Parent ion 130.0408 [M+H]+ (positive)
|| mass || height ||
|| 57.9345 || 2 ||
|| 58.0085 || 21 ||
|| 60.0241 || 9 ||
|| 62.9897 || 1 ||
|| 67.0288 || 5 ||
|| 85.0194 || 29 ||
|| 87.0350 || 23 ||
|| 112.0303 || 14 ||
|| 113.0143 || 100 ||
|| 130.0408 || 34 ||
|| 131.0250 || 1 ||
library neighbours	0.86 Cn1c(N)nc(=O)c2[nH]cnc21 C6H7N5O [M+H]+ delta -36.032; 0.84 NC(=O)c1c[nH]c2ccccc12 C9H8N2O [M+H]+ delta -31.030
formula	C4H4FN3O
fragments	113.0143 C4H2FN2O+, 112.0303 C4H3FN3+, 87.0350 C3H4FN2+, 85.0194 C3H2FN2+, 67.0288 C3H3N2+
neutral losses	H3N (ammonia) to 113.0143, H2O (water) to 112.0303
class	Diazines / Pyrimidines and pyrimidine derivatives
groups	pyrimidine; aryl fluoride
smiles	Nc1[nH]c(=O)ncc1F
name	5-Fluorocytosine
instrument	Orbitrap ID-X
collision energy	45% (normalized)
